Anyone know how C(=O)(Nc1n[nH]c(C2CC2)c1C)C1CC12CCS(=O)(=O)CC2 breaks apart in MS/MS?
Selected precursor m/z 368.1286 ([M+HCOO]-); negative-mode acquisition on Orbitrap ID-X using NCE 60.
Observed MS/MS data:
136.0874 : 100.0
63.9619 : 54.3
162.0666 : 24.6
64.9697 : 21.6
258.1604 : 4.3
121.0652 : 3.2
190.0980 : 3.0
93.0703 : 2.5
